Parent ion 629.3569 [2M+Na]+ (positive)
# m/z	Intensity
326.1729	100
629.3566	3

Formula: C18H25NO3
Fragments: 326.1729 C18H25NNaO3+
Instrument: Bruker timsTOF Pro 2
Collision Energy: stepped 20/40/60 eV
Ccs: 256.8
